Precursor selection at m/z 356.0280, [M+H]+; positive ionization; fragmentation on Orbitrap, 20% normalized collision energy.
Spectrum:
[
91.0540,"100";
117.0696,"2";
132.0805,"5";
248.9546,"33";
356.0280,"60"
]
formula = C18H14BrNO2
smiles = c12cc(Br)ccc1OC=CC(C(=O)NCc1ccccc1)=C2
